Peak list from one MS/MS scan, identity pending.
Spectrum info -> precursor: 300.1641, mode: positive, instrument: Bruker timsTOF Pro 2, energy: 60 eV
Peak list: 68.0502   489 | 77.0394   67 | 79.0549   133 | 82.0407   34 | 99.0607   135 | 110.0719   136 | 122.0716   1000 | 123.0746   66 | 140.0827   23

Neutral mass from [M+H]+: 300.1641 - 1.0073 = 299.1568 Da.
19 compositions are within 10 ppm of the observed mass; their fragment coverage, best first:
C13H19F2N5O +3.5 ppm, 100%
C15H23ClFN3 +1.2 ppm, 96%
C16H18FN5 +7.4 ppm, 96%
Consensus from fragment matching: C13H19F2N5O (+3.5 ppm error, RDBE 6).
Which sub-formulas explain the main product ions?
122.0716 C6H8N3+, loss of C7H12F2N2O
99.0607 C6H8F+, loss of C7H12FN5O
68.0502 C4H6N+, loss of C9H14F2N4O
Substructure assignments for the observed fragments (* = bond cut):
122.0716 *Cc1nc(C2CC2)n[nH]1
The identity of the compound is n1c(C2CC2)n[nH]c1CNC(=O)NC1CCC(F)(F)CC1, formula C13H19F2N5O.
